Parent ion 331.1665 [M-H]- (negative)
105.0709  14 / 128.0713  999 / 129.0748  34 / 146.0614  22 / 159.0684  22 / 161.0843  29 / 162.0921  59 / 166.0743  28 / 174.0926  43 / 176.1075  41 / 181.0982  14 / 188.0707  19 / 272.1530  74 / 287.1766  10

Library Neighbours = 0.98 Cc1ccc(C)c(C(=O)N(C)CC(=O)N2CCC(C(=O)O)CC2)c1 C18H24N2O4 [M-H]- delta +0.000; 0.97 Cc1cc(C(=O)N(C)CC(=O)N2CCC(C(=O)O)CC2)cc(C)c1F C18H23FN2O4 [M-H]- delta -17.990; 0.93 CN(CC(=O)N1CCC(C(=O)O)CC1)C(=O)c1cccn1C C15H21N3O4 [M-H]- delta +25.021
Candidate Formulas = C18H24N2O4 (+0.5 ppm), C19H25FN2S (+4.6 ppm), C11H21FN8O3 (+5.2 ppm), C12H26F2N2O6 (-6.4 ppm), C14H20N8O2 (+8.6 ppm); 35 CHNOPSFCl formulas within 10 ppm
Formula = C18H24N2O4
Fragments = 272.1530 C16H20N2O2-; 176.1075 C11H14NO-; 174.0926 C11H12NO-; 162.0921 C10H12NO-; 128.0713 C6H10NO2-
Smiles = CCc1ccccc1C(=O)N(C)CC(=O)N1CCC(C(=O)O)CC1
Name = 1-{2-[1-(2-ethylphenyl)-N-methylformamido]acetyl}piperidine-4-carboxylic acid
Instrument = Bruker timsTOF Pro 2
Collision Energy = 40 eV
Ccs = 187.8
